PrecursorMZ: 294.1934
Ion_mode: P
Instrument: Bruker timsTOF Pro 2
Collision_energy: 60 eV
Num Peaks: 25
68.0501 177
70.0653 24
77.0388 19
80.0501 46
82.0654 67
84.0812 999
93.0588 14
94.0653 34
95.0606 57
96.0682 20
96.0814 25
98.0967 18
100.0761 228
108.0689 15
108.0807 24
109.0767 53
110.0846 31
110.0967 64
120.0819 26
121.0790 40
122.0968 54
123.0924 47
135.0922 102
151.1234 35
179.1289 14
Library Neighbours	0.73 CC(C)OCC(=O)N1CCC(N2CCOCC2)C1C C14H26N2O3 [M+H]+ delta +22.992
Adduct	[M+H]+
Formula	C14H23N5O2
Smiles	Cn1cc(CN2CCCCC2C(=O)N2CCOCC2)nn1
